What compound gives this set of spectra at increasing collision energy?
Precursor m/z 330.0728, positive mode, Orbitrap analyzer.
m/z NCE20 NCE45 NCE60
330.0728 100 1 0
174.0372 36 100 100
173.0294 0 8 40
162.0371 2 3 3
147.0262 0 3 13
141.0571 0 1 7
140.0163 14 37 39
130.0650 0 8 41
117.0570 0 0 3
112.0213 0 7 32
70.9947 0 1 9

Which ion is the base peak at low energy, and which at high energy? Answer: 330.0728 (C16H16N3OS2+) and 174.0372 (C10H8NS+), respectively.
Which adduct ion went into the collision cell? [M+H]+
State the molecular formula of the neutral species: C16H15N3OS2
Proposed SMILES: Cc1nc(C)c(C(=O)NCc2cccnc2-c2cccs2)s1
